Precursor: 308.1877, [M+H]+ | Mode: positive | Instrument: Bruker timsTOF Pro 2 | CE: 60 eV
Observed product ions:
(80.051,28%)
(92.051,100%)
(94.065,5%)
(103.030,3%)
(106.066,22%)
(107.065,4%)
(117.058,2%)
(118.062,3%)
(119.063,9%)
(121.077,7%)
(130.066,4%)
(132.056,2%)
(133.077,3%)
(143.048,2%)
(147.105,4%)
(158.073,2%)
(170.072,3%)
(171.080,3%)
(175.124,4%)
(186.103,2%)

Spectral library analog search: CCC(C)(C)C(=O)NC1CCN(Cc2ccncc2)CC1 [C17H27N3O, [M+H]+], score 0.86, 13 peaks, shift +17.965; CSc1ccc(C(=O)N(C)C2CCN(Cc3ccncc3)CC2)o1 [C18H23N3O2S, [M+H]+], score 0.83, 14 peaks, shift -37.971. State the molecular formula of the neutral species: C18H21N5. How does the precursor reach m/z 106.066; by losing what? C11H14N4. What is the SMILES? CN(c1ccc(C#N)cn1)C1CCN(Cc2ccncc2)CC1.
